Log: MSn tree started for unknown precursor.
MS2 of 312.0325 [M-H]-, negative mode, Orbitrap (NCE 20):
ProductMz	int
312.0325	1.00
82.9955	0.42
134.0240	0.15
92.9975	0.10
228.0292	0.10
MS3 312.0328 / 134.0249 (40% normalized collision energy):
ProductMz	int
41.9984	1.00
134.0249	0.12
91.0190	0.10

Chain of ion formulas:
C16H10NO4S-, minus C9H6O2S gives C7H4NO2-
FORMULA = C16H11NO4S
NAME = 3-[(2-thienylcarbonyl)amino]phenyl 2-furoate
SMILES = c1csc(C(=O)Nc2cccc(OC(=O)c3ccco3)c2)c1
